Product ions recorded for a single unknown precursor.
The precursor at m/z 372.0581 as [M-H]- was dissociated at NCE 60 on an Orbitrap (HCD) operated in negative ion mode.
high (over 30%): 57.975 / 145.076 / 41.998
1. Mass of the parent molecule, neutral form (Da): 373.0652
2. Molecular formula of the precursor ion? C18H15ClN3O2S-
3. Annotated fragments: 41.998 CNO-
4. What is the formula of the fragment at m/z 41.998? CNO-
5. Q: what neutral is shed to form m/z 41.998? C17H15ClN2OS
6. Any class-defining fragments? 41.998 = cyanate
7. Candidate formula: C18H16ClN3O2S
8. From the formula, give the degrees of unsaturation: 12
9. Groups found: amide; lactam; thioether; benzene ring; aryl chloride
10. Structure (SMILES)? Cc1ccc(C)c(N2C(=O)CSC2=NNC(=O)c2ccccc2Cl)c1
